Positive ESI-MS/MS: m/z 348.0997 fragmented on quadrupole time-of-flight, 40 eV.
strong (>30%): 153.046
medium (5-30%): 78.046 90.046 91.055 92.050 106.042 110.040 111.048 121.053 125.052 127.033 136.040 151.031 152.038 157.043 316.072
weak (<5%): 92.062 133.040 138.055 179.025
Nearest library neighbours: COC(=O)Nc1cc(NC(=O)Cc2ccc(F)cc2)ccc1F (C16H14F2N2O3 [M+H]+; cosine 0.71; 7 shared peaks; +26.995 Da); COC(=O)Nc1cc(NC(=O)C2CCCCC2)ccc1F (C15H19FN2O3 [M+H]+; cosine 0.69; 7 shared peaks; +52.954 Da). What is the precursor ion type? [M+H]+. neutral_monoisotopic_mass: 347.0917. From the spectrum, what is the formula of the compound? C16H14FN3O5. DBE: 11. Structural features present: amide, methoxy, nitro, carbamate, benzene ring, aryl fluoride. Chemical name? methyl N-{2-fluoro-5-[2-(4-nitrophenyl)acetamido]phenyl}carbamate. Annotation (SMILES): COC(=O)Nc1cc(NC(=O)Cc2ccc([N+](=O)[O-])cc2)ccc1F.
